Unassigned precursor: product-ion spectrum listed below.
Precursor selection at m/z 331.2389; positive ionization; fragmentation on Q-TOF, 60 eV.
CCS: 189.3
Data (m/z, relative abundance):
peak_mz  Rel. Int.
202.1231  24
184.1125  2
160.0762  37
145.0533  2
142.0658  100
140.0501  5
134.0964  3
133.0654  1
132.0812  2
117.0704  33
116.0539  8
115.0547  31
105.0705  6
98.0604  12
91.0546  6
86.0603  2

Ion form [M+H]+; neutral M computed as 331.2389 - 1.0073 = 330.2316.
Filtering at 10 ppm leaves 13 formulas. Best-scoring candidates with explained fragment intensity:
C20H30N2O2 +2.7 ppm, 94%
C10H28F2N8O2 +3.9 ppm, 11%
C13H27FN8O +7.4 ppm, 11%
C15H28F2N6 -8.3 ppm, 6%
C25H30 -9.5 ppm, 28%
C20H30N2O2 accounts for m/z 142.0658 as C10H8N+, something the runner-up C25H30 cannot do.
The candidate C20H30N2O2 wins on explained fragment intensity; error +2.7 ppm, RDBE 7.
The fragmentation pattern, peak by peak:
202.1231 C13H16NO+, loss of C7H15NO
160.0762 C10H10NO+, loss of C10H21NO
142.0658 C10H8N+, loss of C10H23NO2
117.0704 C9H9+, loss of C11H22N2O2
115.0547 C9H7+, loss of C11H24N2O2
Explained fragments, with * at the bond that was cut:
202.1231 *CCCC(=O)N1CCc2ccccc2C1
160.0762 *C(=O)N1CCc2ccccc2C1
117.0704 *CCc1ccccc1C*
115.0547 *CCc1ccccc1C*
Compound: 4-[(2,6-dimethyloxan-4-yl)amino]-1-(1,2,3,4-tetrahydroisoquinolin-2-yl)butan-1-one. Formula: C20H30N2O2. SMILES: C1C(NCCCC(=O)N2CCc3ccccc3C2)CC(C)OC1C.
